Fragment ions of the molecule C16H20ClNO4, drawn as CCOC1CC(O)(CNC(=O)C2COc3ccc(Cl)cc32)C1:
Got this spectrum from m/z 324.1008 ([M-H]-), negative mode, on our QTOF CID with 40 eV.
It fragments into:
S >30% at m/z 153.0116.
M 5-30% at m/z 96.0458; 98.0623; 124.0396; 166.9908; 167.0268; 181.0057; 217.0411.
Ion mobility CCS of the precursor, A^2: 179.2
